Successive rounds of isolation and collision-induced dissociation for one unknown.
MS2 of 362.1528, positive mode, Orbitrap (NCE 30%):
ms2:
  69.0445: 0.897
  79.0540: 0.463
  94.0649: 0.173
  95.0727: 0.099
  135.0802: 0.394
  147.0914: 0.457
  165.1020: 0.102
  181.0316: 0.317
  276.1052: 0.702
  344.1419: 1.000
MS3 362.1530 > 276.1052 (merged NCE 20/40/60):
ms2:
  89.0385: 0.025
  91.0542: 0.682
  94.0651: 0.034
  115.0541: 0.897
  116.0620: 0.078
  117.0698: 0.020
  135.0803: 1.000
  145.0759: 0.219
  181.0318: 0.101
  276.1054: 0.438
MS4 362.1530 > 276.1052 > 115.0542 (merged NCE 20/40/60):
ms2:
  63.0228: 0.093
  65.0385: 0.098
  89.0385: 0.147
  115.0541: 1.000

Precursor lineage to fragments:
C18H24N3O3S+ -(C3H6N2O)-> C15H18NO2S+ -(C6H11NO2S)-> C9H7+
State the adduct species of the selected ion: [M+H]+
Give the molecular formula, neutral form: C18H23N3O3S
Propose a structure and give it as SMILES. O=S(=O)(NC1CC(Cn2cccn2)CC1O)c1cccc(C2CC2)c1
